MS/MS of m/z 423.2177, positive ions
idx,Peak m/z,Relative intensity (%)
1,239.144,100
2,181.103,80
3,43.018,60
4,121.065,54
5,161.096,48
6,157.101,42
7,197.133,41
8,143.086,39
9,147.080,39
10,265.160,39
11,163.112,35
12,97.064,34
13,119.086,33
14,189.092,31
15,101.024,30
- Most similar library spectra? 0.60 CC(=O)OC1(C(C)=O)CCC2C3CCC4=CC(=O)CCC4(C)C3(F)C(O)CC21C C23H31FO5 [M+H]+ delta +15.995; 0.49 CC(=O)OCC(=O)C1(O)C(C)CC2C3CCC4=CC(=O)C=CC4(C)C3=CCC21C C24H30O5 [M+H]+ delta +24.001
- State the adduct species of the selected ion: [M+H]+
- Calculate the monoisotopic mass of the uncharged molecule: 422.2105
- Give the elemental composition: C23H31FO6
- Interpreted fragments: 239.144 C14H20FO2+; 181.103 C11H14FO+; 161.096 C11H13O+; 121.065 C8H9O+; 43.018 C2H3O+
- Canonical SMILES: CC12CCC(=O)C=C1CCC1C3CCC(O)(C(=O)COC(C)=O)C3(C)CC(O)C12F
- Any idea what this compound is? Fludrocortisone acetate
- Instrument: Orbitrap ID-X
- Collision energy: NCE 45
